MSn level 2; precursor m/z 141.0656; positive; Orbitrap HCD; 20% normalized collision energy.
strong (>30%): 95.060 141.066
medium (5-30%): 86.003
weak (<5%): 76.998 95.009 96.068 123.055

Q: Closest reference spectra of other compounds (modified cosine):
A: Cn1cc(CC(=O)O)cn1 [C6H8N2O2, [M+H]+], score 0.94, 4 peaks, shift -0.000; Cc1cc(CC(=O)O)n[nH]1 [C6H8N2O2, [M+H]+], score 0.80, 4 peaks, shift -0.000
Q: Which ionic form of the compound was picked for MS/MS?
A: [M+H]+
Q: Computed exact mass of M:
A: 140.0586
Q: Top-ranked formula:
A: C6H8N2O2
Q: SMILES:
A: Cn1nccc1CC(=O)O
